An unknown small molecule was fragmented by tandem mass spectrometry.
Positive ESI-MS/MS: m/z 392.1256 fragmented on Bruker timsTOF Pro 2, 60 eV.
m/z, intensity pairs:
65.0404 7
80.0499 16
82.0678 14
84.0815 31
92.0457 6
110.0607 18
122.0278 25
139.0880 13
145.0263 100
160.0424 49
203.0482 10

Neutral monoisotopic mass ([M+H]+): 392.1256 - 1.0073 = 391.1183 Da
Candidates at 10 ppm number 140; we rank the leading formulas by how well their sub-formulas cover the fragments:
C16H20F3N3O3S +1.5 ppm, 95%
C15H19F2N3O7 -2.0 ppm, 95%
C14H17N9O3S +2.1 ppm, 95%
C11H15F6N7O2 -2.1 ppm, 95%
Coverage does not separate C16H20F3N3O3S from C15H19F2N3O7; the formula is C16H20F3N3O3S (+1.5 ppm, RDBE 7).
Product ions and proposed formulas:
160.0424 C6H10NO2S+, loss of C10H11F3N2O
145.0263 C7H4F3+, loss of C9H17N3O3S
122.0278 C3H8NO2S+, loss of C13H13F3N2O
84.0815 C5H10N+, loss of C11H11F3N2O3S; tetrahydropyridinium (piperidine type)
80.0499 C5H6N+, loss of C11H15F3N2O3S
Portions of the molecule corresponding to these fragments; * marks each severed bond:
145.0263 *Cc1c(F)cc(F)cc1F
122.0278 *N1CCCS1(=O)=O
84.0815 *C1CCN(*)CC1
80.0499 *C1CCN(*)CC1
Hence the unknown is O=C(NCc1c(F)cc(F)cc1F)N1CCC(N2CCCS2(=O)=O)CC1, corresponding to C16H20F3N3O3S.
